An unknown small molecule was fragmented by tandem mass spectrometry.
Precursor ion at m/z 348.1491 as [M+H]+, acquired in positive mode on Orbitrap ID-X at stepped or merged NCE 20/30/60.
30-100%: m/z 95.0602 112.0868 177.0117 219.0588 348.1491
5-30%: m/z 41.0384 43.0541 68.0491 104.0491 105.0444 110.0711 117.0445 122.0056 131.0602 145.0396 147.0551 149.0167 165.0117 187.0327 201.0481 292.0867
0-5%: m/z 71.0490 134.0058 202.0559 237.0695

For [M+H]+ the neutral molecule weighs 348.1491 - 1.0073 = 347.1418.
Mass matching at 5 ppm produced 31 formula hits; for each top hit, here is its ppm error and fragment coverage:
C16H21N5O2S +0.7 ppm, 100%
C14H23FN3O4P +2.3 ppm, 94%
C11H22ClN9S +3.1 ppm, 91%
For C16H21N5O2S, m/z 122.0056 corresponds to C6H4NS+; C14H23FN3O4P offers no such fragment.
Result: C16H21N5O2S explains the most MS/MS signal at +0.7 ppm, RDBE 9.
MS2 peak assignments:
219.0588 C11H11N2OS+, loss of C5H11N3O
177.0117 C8H5N2OS+, loss of C8H17N3O
165.0117 C7H5N2OS+, loss of C9H17N3O
112.0868 C5H10N3+, loss of C11H12N2O2S
95.0602 C5H7N2+, loss of C11H15N3O2S
Which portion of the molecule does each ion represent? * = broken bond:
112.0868 *NCCc1cn[nH]c1
95.0602 *CCc1cn[nH]c1
We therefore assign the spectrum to CCCCNc1cc(C#N)ccc1S(=O)(=O)NCCc1cn[nH]c1, a compound of formula C16H21N5O2S.
